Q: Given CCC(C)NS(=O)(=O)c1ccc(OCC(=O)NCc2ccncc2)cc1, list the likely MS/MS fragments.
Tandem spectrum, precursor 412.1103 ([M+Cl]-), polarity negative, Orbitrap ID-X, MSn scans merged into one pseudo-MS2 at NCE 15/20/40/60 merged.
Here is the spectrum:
major (30-100%): 93.0344 [C6H5O-]	228.0698 [C10H14NO3S-]	318.1283 [C16H20N3O2S-]	376.1331 [C18H22N3O4S-]	412.1097 | moderate (5-30%): 148.0404 [C8H6NO2-]	155.9884	198.0222 [C8H8NO3S-]
